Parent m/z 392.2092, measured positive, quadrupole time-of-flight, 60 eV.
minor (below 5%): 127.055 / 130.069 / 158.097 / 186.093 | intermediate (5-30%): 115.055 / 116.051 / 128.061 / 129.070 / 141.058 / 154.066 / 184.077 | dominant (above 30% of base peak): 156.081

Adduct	[M+H]+
Formula	C22H25N5O2
Fragments	184.077 C12H10NO+, 156.081 C11H10N+, 141.058 C10H7N+
Groups	amide, methoxy, benzene ring, pyridine, pyrrolidine
Smiles	COC1CC(c2nc(C3CC3)n[nH]2)N(C(=O)c2cc3cc(C)ccc3nc2C)C1
